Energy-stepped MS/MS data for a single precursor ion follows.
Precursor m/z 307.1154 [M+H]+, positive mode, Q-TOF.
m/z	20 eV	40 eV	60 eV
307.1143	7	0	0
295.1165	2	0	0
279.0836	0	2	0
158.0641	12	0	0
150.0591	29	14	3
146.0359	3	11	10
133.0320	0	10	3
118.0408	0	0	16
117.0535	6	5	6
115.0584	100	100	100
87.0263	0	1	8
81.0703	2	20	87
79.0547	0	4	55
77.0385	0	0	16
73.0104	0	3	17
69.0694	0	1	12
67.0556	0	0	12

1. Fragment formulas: 158.0641 C7H12NOS+; 150.0591 C5H12NO2S+; 133.0320 C5H9O2S+; 115.0584 C6H11S+; 81.0703 C6H9+; 79.0547 C6H7+; 73.0104 C3H5S+; 69.0694 C5H9+
2. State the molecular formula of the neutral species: C12H22N2O3S2
3. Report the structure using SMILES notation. CC1(CNC(=O)NC2CCCS(=O)(=O)C2)CCCS1
